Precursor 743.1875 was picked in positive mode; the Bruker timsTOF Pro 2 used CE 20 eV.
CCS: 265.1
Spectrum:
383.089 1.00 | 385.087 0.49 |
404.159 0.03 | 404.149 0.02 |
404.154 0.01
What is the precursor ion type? [2M+Na]+
Monoisotopic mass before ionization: 360.0989
What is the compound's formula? C17H17ClN4O3
